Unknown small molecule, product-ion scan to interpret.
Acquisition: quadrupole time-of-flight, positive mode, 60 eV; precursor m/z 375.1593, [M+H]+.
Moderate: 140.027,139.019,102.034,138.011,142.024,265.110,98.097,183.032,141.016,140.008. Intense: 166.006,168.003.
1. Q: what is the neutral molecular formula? C19H23ClN4O2
2. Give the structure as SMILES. CC1CCCCN1C(=O)c1ccc(NCc2noc(C3CC3)n2)cc1Cl
3. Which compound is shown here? 3-chloro-N-[(5-cyclopropyl-1,2,4-oxadiazol-3-yl)methyl]-4-(2-methylpiperidine-1-carbonyl)aniline
